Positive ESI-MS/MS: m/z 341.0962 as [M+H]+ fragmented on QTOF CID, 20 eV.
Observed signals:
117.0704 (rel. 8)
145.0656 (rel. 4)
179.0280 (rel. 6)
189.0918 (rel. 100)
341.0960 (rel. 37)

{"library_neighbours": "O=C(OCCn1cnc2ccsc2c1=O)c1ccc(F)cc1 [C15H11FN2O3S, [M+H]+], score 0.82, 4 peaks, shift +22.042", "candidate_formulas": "C8H12ClF3N10 (+0.6 ppm), C18H16N2O3S (+2.2 ppm), C14H16N2O8 (-5.1 ppm), C10H21ClN6OS2 (-5.2 ppm), C17H19Cl2FN2 (-5.9 ppm); 97 CHNOPSFCl formulas within 10 ppm", "formula": "C18H16N2O3S", "fragments": "189.0918 C12H13O2+, 179.0280 C8H7N2OS+, 117.0704 C9H9+", "smiles": "O=C(OCCn1cnc2ccsc2c1=O)C1(c2ccccc2)CC1"}
